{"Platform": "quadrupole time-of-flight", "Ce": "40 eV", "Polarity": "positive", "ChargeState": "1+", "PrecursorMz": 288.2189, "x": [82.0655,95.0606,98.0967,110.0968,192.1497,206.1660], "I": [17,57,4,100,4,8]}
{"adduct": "[M+H]+", "candidate_formulas": "C13H26FN5O (-1.8 ppm), C16H25N5 (+2.2 ppm), C15H30ClN3 (-4.2 ppm), C15H29NO4 (+6.8 ppm), C13H29N5S (-9.6 ppm)", "formula": "C16H25N5", "fragments": "110.0968 C7H12N+, 95.0606 C5H7N2+, 82.0655 C5H8N+", "rdbe": "7", "groups": "tertiary amine, piperidine, imidazole, pyrazole", "smiles": "Cc1cc(C)n(CC2CCCCN2Cc2nccn2C)n1"}
